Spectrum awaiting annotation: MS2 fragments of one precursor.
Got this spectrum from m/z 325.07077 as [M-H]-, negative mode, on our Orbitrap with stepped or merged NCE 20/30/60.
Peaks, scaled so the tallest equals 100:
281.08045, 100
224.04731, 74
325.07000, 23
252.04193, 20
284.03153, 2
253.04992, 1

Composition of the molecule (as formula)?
C18H14O6
2D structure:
CCCc1c(C(=O)O)cc2c(c1O)C(=O)c1c(O)cccc1C2=O
